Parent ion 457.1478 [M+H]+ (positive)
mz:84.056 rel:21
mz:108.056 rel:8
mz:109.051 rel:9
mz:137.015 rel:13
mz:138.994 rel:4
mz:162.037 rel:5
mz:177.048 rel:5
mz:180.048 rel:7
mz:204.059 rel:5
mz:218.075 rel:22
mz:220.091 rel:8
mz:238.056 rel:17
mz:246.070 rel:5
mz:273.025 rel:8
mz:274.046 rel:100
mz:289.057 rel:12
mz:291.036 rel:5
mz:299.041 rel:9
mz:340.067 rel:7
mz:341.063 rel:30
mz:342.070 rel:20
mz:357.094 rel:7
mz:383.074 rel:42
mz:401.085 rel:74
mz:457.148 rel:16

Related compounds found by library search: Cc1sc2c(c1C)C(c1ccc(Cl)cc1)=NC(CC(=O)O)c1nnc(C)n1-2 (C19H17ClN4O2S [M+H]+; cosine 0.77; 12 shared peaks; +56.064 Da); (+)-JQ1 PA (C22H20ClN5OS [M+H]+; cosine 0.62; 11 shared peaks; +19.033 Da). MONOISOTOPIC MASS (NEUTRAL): 456.1387. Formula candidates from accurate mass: C22H27Cl2F5 (-1.0 ppm), C11H27Cl2FN8O6 (-2.1 ppm), C23H25ClN4O2S (+4.1 ppm); 162 CHNOPSFCl formulas within 5 ppm. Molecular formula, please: C23H25ClN4O2S. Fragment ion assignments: 401.085 C19H18ClN4O2S+, 383.074 C19H16ClN4OS+, 274.046 C15H13ClNS+, 218.075 C11H12N3S+, 84.056 C3H6N3+. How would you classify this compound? Organoheterocyclic compounds > Thienodiazepines. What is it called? (-)-JQ1. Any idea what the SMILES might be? Cc1sc2c(c1C)C(c1ccc(Cl)cc1)=NC(CC(=O)OC(C)(C)C)c1nnc(C)n1-2. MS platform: Orbitrap ID-X. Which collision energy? merged NCE 20/30/60.
